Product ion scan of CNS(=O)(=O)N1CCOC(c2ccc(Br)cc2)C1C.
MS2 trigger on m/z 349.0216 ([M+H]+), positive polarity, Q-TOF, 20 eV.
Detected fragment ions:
116.063 [0.055][C9H8+] 137.038 [0.402][C3H9N2O2S+] 144.080 [0.060][C10H10N+] 145.089 [0.141][C10H11N+] 168.965 [0.080][C7H6Br+] 175.100 [0.185][C11H13NO+] 182.981 [0.022][C8H8Br+] 196.995 [0.043][C9H10Br+] 212.007 [0.031][C9H11BrN+] 224.007 [0.051][C10H11BrN+] 225.012 [0.060] 226.022 [0.089][C10H13BrN+] 255.026 [0.601][C11H14BrNO+] 256.032 [1.000][C11H15BrNO+] 349.025 [0.099][C12H18BrN2O3S+]
Collision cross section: 166.9
